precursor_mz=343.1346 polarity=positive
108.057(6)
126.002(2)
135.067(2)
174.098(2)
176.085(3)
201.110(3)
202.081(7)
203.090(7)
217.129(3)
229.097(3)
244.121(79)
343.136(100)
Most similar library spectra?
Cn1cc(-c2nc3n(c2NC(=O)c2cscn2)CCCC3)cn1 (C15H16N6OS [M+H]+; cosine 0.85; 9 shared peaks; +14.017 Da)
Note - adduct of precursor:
[M+H]+
Candidate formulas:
C11H22N2O10 (-0.4 ppm), C16H18N6OS (+3.0 ppm), C10H21Cl2FN8 (+6.7 ppm); 73 CHNOPSFCl formulas within 10 ppm
Based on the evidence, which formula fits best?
C16H18N6OS
Compound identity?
5-methyl-N-[2-(1-methyl-1H-pyrazol-4-yl)-5H,6H,7H,8H-imidazo[1,2-a]pyridin-3-yl]-1,2-thiazole-3-carboxamide
In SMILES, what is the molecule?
Cc1cc(C(=O)Nc2c(-c3cnn(C)c3)nc3n2CCCC3)ns1
Which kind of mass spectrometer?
Bruker timsTOF Pro 2
CE:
stepped 20/40/60 eV
CCS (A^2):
185.1
